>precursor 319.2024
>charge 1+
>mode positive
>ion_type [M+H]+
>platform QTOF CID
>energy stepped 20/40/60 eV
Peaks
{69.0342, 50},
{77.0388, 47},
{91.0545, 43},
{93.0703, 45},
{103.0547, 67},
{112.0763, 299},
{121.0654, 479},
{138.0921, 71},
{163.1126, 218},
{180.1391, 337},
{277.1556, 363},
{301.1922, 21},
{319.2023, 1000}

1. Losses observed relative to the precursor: C3H6 (propene) to 277.1556
2. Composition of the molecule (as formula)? C18H26N2O3
3. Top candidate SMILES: CCCOc1cccc(CCNC(=O)C2CC(C)CC(=O)N2)c1
